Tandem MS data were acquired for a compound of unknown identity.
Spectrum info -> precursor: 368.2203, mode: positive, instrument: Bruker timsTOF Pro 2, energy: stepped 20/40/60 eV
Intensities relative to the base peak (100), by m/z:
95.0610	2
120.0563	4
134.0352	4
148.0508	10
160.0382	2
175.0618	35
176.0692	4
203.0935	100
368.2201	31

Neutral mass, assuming [M+H]+: 368.2203 - 1.0073 = 367.2130 Da.
formula_candidates=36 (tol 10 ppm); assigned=C19H25N7O; error=+2.6 ppm; rdbe=11
Consistent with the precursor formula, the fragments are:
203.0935 C10H11N4O+, loss of C9H15N3
175.0618 C8H7N4O+, loss of C11H19N3
148.0508 C7H6N3O+, loss of C12H20N4
134.0352 C6H4N3O+, loss of C13H22N4
120.0563 C6H6N3+, loss of C13H20N4O
The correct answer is 1-ethyl-1'-methyl-4-[4-(3-methyl-1H-pyrazol-4-yl)piperidine-1-carbonyl]-1H,1'H-3,4'-bipyrazole, C19H25N7O, SMILES c1(-c2nn(CC)cc2C(=O)N2CCC(c3c[nH]nc3C)CC2)cnn(C)c1.
